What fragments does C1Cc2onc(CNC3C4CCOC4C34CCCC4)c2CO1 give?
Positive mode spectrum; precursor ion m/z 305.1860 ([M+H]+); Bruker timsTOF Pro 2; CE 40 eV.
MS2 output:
83.050 100
79.055 51
105.070 50
81.070 49
91.055 35
95.086 28
93.070 25
107.086 19
151.112 18
109.065 14
133.102 14
77.039 13
67.055 9
123.081 9
121.102 6
95.050 5
